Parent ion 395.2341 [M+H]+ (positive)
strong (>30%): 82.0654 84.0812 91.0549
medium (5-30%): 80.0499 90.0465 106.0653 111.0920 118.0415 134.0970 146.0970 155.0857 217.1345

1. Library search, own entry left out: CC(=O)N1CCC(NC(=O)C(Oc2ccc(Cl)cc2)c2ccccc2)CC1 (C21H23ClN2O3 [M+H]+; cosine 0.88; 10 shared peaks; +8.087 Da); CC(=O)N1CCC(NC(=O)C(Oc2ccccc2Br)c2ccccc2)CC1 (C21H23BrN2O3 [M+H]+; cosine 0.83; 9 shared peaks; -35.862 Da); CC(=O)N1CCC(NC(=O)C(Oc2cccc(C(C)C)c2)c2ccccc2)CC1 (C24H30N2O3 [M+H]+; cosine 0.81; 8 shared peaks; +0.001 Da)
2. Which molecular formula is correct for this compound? C24H30N2O3
3. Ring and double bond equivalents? 11
4. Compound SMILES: CC(C)CC(=O)N1CCC(NC(=O)C(Oc2ccccc2)c2ccccc2)CC1
5. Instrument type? Bruker timsTOF Pro 2
6. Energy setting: 60 eV
7. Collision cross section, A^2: 198.6
